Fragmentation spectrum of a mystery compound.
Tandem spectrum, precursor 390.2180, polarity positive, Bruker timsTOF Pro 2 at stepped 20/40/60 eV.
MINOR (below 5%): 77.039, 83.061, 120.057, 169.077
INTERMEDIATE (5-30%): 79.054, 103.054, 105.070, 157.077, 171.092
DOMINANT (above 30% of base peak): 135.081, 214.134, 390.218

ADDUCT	[M+H]+
NEUTRAL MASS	389.2103
PRECURSOR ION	C24H28N3O2+
FORMULA	C24H27N3O2
RDBE	13
NAME	1-[4-(isoquinolin-4-yl)piperazin-1-yl]-3-(2-methoxyphenyl)butan-1-one
SMILES	COc1ccccc1C(C)CC(=O)N1CCN(c2cncc3ccccc23)CC1
